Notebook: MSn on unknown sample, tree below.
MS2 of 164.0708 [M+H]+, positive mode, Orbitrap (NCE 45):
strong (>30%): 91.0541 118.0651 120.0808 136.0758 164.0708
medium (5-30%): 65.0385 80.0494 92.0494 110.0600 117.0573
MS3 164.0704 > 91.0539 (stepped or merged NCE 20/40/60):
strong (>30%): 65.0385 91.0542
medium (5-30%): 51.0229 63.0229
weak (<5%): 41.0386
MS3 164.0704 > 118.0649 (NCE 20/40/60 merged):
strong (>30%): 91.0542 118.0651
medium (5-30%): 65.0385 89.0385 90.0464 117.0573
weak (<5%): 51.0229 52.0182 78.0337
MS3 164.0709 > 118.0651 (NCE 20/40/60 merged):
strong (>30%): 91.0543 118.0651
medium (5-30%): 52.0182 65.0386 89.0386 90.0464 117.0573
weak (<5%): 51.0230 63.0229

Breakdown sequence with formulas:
C9H10NO2+ -(CH2O2)-> C8H8N+
C9H10NO2+ -(CH2O2)-> C8H8N+
FORMULA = C9H9NO2
SMILES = O=C(O)c1cncc(C2CC2)c1
NAME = 5-cyclopropylnicotinic acid
